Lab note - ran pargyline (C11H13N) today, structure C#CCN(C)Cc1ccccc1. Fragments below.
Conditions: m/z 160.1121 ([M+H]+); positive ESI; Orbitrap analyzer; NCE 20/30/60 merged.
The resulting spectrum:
INTENSE, 30-100%: 91.0539. MODERATE, 5-30%: 65.0382 160.1120. FAINT, 0-5%: 56.0493 68.0492 129.0697.
